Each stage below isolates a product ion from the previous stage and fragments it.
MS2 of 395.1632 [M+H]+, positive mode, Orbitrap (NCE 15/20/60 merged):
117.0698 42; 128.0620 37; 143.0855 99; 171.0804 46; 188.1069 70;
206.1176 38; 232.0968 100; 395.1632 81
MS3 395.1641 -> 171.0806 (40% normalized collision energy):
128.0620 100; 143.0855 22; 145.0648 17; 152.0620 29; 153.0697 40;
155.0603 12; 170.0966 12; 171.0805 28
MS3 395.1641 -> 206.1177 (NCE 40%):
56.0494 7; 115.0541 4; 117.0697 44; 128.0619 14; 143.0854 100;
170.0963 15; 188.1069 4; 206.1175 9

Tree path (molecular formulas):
C19H27N2O5S+ -(C7H16N2O4S)-> C12H11O+
C19H27N2O5S+ -(C7H11NO3S)-> C12H16NO2+
- Molecular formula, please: C19H26N2O5S
- What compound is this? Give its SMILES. O=C(O)c1ccccc1C1CCN(C(=O)NCC2CCCCS2(=O)=O)CC1
